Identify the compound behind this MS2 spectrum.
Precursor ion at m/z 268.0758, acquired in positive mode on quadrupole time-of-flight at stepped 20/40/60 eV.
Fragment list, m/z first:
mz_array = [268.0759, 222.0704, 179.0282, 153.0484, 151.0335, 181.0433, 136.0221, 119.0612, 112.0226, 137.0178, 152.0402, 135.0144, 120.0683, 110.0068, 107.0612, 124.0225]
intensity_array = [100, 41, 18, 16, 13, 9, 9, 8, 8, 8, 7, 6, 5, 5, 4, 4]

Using [M+H]+, the arithmetic 268.0758 - 1.0073 gives 267.0685 Da for M.
Of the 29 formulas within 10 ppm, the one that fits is C11H13N3O3S (+2.9 ppm, RDBE 7).
Assigned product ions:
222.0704 C10H12N3OS+, loss of formic acid (or H2O + CO) (CH2O2)
181.0433 C8H9N2OS+, loss of C3H5NO2
179.0282 C8H7N2OS+, loss of C3H7NO2
153.0484 C7H9N2S+, loss of C4H5NO3
151.0335 C7H7N2S+, loss of C4H7NO3
Matched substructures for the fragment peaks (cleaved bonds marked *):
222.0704 *C(C)NC(=O)c1cc2c(C)nn(C)c2s1
181.0433 *C(=O)c1cc2c(C)nn(C)c2s1
179.0282 *C(=O)c1cc2c(C)nn(C)c2s1
153.0484 *c1cc2c(C)nn(C)c2s1
Answer: C11H13N3O3S, Cc1nn(C)c2sc(C(=O)NC(C)C(=O)O)cc12
